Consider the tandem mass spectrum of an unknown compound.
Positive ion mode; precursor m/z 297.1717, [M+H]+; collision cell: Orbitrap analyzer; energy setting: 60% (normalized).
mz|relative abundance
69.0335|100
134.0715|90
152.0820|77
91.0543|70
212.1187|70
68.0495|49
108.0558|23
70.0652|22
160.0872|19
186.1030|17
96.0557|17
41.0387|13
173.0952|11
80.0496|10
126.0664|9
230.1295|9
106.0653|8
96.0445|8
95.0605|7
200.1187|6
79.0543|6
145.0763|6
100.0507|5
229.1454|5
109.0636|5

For [M+H]+ the neutral molecule weighs 297.1717 - 1.0073 = 296.1644.
10 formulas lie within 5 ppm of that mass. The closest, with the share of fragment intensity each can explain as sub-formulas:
C14H21FN4O2 -1.5 ppm, 84%
C17H20N4O +2.4 ppm, 100%
C15H25N2O2P -3.2 ppm, 45%
C16H25ClN2O -3.8 ppm, 44%
C9H24N6O3S +4.6 ppm, 39%
Looks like C17H20N4O is the answer: fragments fit, +2.4 ppm, RDBE 10.
Which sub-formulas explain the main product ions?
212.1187 C13H14N3+, loss of C4H7NO
186.1030 C11H12N3+, loss of C6H9NO
160.0872 C9H10N3+, loss of C8H11NO
134.0715 C7H8N3+, loss of C10H13NO
108.0558 C5H6N3+, loss of C12H15NO
91.0543 C7H7+, loss of C10H14N4O; benzyl/tropylium
70.0652 C4H8N+, loss of C13H13N3O
69.0335 C4H5O+, loss of C13H16N4
68.0495 C4H6N+, loss of C13H15N3O
Which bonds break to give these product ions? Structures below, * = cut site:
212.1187 *C1CCc2nnc(Cc3ccccc3)n2C1
160.0872 *c1nnc(Cc2ccccc2)n1*
134.0715 *Cc1nnc2n1CC(*)CC2
91.0543 *Cc1ccccc1
Hence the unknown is N(C(=O)C1CC1)C1CCc2nnc(Cc3ccccc3)n2C1, corresponding to C17H20N4O.
